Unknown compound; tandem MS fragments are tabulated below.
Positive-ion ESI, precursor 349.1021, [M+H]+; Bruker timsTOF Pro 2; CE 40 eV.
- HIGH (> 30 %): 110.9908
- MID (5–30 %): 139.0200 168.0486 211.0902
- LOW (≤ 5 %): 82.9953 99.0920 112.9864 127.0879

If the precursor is [M+H]+, then M = 349.1021 - 1.0073 = 348.0948 Da.
Of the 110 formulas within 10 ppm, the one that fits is C17H17FN2O3S (+1.2 ppm, RDBE 10).
Can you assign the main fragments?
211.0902 C10H15N2OS+, loss of C7H3FO2
139.0200 C7H4FO2+, loss of C10H14N2OS
127.0879 C6H11N2O+, loss of C11H7FO2S
For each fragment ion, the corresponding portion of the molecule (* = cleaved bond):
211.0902 *N1CCCN(C(=O)c2cccs2)CC1
139.0200 *C(=O)c1c(O)cccc1F
Spectrum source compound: O=C(c1cccs1)N1CCCN(C(=O)c2c(O)cccc2F)CC1, C17H17FN2O3S.
